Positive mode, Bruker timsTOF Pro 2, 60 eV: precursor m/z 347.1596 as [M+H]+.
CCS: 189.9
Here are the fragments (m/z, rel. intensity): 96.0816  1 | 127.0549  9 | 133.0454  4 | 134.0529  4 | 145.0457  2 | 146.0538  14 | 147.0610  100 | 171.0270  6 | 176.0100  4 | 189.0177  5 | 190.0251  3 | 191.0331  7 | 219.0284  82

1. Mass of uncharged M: 346.1515
2. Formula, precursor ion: C19H24FN2OS+
3. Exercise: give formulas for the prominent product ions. 219.0284 C12H8FOS+, 191.0331 C11H8FS+, 189.0177 C11H6FS+
4. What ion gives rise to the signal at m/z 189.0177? C11H6FS+
5. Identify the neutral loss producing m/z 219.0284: C7H16N2
6. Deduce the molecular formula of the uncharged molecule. C19H23FN2OS
7. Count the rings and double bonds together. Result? 9
8. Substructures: amide; secondary amine; benzene ring; piperidine; thiophene; aryl fluoride
9. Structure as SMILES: c1c(C(=O)N2CCCC(CNC)C2)sc(C)c1-c1ccc(F)cc1
10. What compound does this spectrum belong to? ({1-[4-(4-fluorophenyl)-5-methylthiophene-2-carbonyl]piperidin-3-yl}methyl)(methyl)amine
